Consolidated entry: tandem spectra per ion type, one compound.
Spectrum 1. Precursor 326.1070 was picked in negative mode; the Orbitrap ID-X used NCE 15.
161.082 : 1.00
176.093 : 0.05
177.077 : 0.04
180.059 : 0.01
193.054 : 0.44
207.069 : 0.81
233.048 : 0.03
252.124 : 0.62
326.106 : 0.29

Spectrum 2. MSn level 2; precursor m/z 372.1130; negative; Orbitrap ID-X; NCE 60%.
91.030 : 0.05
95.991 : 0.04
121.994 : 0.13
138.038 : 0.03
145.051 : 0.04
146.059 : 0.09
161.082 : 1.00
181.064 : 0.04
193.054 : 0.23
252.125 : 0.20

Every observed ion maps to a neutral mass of 327.1143 from 326.1070 as [M-H]-; 327.1148 from 372.1130 as [M+HCOO]-.
1. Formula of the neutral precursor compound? C16H17N5OS
2. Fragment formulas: from the [M+HCOO]- precursor, 193.054 C8H9N4S-, 161.082 C8H9N4-, 146.059 C7H6N4-, 145.051 C7H5N4-, 138.038 C7H8NS-
3. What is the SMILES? CC(C)c1nnc2ccc(SCC(=O)Nc3ccccc3)nn12
